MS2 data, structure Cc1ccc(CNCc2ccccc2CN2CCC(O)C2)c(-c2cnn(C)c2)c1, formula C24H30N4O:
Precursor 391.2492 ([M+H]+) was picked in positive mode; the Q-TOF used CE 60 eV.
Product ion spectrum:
strong (>30%): 105.070 [C8H9+] 117.070 [C9H9+] 144.081 [C10H10N+] 158.097 [C11H12N+] 169.077 [C11H9N2+]
medium (5-30%): 115.055 [C9H7+] 129.070 [C10H9+] 143.074 [C10H9N+] 157.089 [C11H11N+] 168.081 [C12H10N+] 185.108 [C12H13N2+] 190.123 [C12H16NO+]
